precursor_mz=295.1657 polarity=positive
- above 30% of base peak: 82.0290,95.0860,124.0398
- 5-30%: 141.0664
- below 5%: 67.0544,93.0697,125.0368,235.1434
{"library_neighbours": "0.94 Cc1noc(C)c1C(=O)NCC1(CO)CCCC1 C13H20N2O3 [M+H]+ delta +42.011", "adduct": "[M+H]+", "neutral_mass": "294.1580", "formula": "C15H22N2O4", "fragments": "141.0664 C6H9N2O2+, 124.0398 C6H6NO2+, 95.0860 C7H11+, 93.0697 C7H9+, 82.0290 C4H4NO+", "rdbe": "6", "smiles": "C1CCCCC1(CNC(=O)c1c(C)noc1C)C(=O)OC", "instrument": "Bruker timsTOF Pro 2", "collision_energy": "40 eV", "ccs": "168.4"}
